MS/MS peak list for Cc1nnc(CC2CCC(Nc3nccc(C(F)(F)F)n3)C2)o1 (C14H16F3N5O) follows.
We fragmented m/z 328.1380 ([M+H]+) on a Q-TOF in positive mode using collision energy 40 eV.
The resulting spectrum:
67.055	29	C5H7+
79.055	3
81.071	7	C6H9+
99.056	100	C4H7N2O+
111.056	4	C5H7N2O+
123.092	5
144.037	16
164.044	29	C5H5F3N3+
165.103	75	C9H13N2O+
269.102	6
272.101	5
286.128	5	C12H15F3N5+
